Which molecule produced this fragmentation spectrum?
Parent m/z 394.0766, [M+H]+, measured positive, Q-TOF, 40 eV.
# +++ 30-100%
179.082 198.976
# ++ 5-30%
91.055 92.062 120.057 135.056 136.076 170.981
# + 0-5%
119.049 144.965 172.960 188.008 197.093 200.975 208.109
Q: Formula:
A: C17H20BrN3O3
Q: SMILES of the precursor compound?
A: CC1Cc2c(C(=O)N3CCCc4oc(Br)cc4C3)n[nH]c2C(C)O1
